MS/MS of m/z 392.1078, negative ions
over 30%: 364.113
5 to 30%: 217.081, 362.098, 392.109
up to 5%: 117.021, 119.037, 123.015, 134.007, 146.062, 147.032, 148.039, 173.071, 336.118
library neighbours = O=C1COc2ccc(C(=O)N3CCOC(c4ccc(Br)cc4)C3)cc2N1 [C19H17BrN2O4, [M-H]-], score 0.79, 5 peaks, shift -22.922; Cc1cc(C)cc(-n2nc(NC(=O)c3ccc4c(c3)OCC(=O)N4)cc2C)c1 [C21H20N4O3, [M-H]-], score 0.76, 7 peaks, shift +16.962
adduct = [M-H]-
formula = C21H19N3O3S
fragments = 364.113 C20H18N3O2S-, 362.098 C20H16N3O2S-, 217.081 C12H13N2S-
groups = amide, lactam, benzene ring, piperidine, thiazole
smiles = O=C1COc2ccc(C(=O)N3CCC(c4nc5ccccc5s4)CC3)cc2N1
instrument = Bruker timsTOF Pro 2
collision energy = 40 eV
ccs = 207.6
